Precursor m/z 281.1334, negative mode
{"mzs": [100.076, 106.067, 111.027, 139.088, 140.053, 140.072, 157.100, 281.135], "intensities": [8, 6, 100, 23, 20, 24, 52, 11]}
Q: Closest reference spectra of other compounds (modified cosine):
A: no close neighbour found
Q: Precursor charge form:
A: [M-H]-
Q: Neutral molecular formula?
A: C14H22N2O2S
Q: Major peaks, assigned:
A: 157.100 C7H13N2O2-, 140.072 C7H10NO2-, 111.027 C6H7S-
Q: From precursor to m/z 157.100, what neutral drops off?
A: C7H8S
Q: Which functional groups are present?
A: amide; thiophene
Q: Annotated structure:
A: CCc1ccsc1CNC(=O)CNC(=O)C(C)(C)C
Q: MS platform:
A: Bruker timsTOF Pro 2
Q: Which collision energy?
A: 40 eV
Q: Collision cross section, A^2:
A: 173.9
